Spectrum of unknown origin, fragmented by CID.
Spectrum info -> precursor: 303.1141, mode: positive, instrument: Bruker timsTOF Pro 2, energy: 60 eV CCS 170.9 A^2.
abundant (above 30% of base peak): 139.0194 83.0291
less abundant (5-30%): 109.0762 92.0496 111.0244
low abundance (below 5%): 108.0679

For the [M+H]+ case the neutral comes to 303.1141 - 1.0073 = 302.1068 Da.
51 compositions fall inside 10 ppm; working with C16H15FN2O3 (+0.5 ppm; RDBE 10).
Can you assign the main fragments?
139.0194 C7H4FO2+, loss of C9H12N2O
111.0244 C6H4FO+, loss of C10H12N2O2
109.0762 C6H9N2+, loss of C10H7FO3
108.0679 C6H8N2+, loss of C10H8FO3
92.0496 C6H6N+, loss of C10H10FNO3
83.0291 C5H4F+, loss of C11H12N2O3
ID: CCC(=O)Nc1cccc(NC(=O)c2ccc(O)cc2F)c1  FORMULA: C16H15FN2O3
Isomers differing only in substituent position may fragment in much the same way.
